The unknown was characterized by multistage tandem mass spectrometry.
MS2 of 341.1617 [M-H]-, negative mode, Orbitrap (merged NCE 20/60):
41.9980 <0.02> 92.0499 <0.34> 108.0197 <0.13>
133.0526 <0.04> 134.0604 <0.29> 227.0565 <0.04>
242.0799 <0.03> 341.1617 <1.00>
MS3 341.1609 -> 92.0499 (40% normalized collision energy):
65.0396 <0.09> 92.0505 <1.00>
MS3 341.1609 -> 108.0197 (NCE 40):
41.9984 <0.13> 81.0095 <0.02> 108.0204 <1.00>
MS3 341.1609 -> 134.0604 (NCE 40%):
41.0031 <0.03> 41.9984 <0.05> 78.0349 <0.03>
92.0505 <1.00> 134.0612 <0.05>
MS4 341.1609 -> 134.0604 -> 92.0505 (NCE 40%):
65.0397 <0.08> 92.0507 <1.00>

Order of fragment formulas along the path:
C18H21N4O3- -(C12H15N3O3)-> C6H6N-
C18H21N4O3- -(C14H19NO2)-> C4H2N3O-
C18H21N4O3- -(C10H13N3O2)-> C8H8NO- -(C2H2O)-> C6H6N-
MolecularFormula: C18H22N4O3
Elucidated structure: c1cc(NC(C)=O)ccc1C(=O)Nc1cnn(CC2CCOCC2)c1
